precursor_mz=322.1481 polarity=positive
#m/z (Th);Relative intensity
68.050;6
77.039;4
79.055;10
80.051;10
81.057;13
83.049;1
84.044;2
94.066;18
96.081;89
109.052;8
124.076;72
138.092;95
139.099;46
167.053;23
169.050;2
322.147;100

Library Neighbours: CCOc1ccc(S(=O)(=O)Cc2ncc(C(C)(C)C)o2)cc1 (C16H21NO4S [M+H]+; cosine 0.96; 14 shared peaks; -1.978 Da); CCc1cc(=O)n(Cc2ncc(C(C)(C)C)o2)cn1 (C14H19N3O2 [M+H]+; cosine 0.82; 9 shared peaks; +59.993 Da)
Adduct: [M+H]+
Candidate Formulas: C17H23NO3S (+3.0 ppm), C10H23F3N3O3P (-6.5 ppm), C11H23ClF3N3O2 (-7.1 ppm), C14H19N5O4 (-9.0 ppm); 31 CHNOPSFCl formulas within 10 ppm
Formula: C17H23NO3S
Fragments: 167.053 C9H11OS+; 139.099 C8H13NO+; 138.092 C8H12NO+; 124.076 C7H10NO+; 96.081 C6H10N+; 94.066 C6H8N+; 81.057 C5H7N+; 80.051 C5H6N+
Diagnostic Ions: 77.039 = phenyl
Smiles: O=S(=O)(Cc1ncc(C(C)(C)C)o1)c1ccc(C(C)C)cc1
Instrument: Bruker timsTOF Pro 2
Collision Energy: stepped 20/40/60 eV
Ccs: 184.2
